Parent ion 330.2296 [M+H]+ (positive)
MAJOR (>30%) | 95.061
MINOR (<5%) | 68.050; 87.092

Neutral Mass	329.2216
Formula	C18H27N5O
Fragments	95.061 C5H7N2+
Smiles	Cn1cc(CN2CCCN(C(=O)C3(C#N)CCCCC3)CC2)cn1
Name	1-{4-[(1-methyl-1H-pyrazol-4-yl)methyl]-1,4-diazepane-1-carbonyl}cyclohexane-1-carbonitrile
Instrument	Bruker timsTOF Pro 2
Collision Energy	60 eV
Ccs	179.8
